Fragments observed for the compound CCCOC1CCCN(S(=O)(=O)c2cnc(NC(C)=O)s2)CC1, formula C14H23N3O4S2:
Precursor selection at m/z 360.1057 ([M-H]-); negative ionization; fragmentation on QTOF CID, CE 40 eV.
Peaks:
220.101 : 100 C9H18NO3S-
138.997 : 74 C5H3N2OS-
95.978 : 42
156.000 : 26
113.989 : 23
64.969 : 12 HO2S-
112.981 : 7
63.961 : 6 O2S-
254.132 : 3
CCS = 190.5
